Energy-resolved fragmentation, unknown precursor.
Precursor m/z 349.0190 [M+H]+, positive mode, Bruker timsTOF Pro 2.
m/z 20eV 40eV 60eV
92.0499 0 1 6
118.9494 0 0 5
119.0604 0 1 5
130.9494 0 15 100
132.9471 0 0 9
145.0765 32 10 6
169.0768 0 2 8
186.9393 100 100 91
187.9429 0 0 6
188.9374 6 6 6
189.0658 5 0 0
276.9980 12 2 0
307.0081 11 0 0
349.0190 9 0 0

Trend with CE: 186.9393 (C6H4BrO2+) dominant early, 130.9494 (C4H4Br+) dominant late.
{"formula": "C15H13BrN2O3", "smiles": "o1c(Br)cc(C)c1C(=O)N1CCC(=O)Nc2ccccc21"}
